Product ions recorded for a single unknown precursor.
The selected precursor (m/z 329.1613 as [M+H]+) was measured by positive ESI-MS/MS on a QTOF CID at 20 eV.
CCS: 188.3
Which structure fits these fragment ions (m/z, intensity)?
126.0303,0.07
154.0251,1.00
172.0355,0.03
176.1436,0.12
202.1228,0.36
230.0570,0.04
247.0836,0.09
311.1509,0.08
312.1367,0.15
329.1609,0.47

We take [M+H]+, so the intact neutral weighs 329.1613 - 1.0073 = 328.1540 Da.
Considering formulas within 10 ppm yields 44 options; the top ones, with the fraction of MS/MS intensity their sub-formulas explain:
C17H20N4O3 +1.5 ppm, 98%
C15H25N2O4P -3.6 ppm, 98%
C12H21ClN8O +4.1 ppm, 98%
Coverage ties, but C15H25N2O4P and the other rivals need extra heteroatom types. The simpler C17H20N4O3 is right (+1.5 ppm; RDBE 10).
So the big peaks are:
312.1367 C17H18N3O3+, loss of ammonia (H3N)
247.0836 C11H11N4O3+, loss of C6H10
202.1228 C13H16NO+, loss of C4H5N3O2
176.1436 C12H18N+, loss of C5H3N3O3
154.0251 C5H4N3O3+, loss of C12H17N
Result: 5-amino-N-(3-cyclohexylphenyl)-2,6-dioxo-1,2,3,6-tetrahydropyrimidine-4-carboxamide | C17H20N4O3 | Nc1c(C(=O)Nc2cccc(C3CCCCC3)c2)[nH]c(=O)[nH]c1=O
